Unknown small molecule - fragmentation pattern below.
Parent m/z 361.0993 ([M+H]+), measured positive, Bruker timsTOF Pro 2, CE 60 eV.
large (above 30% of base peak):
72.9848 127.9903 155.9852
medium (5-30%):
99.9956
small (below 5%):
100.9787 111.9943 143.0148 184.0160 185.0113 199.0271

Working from [M+H]+: M = 361.0993 - 1.0073 = 360.0920 Da.
Accurate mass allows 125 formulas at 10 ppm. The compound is C15H21ClN2O4S (+2.7 ppm, 6 rings plus double bonds).
Fragment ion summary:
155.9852 C6H3ClNO2+, loss of C9H19NO2S
127.9903 C5H3ClNO+, loss of C10H19NO3S
99.9956 C4H3ClN+, loss of C11H19NO4S
So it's CCOc1ncc(C(=O)N2CCC(S(=O)(=O)CC)CC2)cc1Cl, which fits C15H21ClN2O4S.
